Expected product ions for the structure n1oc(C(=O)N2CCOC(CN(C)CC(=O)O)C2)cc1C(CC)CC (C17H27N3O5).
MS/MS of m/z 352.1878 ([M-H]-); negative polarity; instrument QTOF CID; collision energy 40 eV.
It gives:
STRONG (>30%):
86.025	88.041
MEDIUM (5-30%):
151.059	152.033	194.093	222.085	222.091	223.099	352.189
WEAK (<5%):
107.062	149.033
CCS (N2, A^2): 184.0
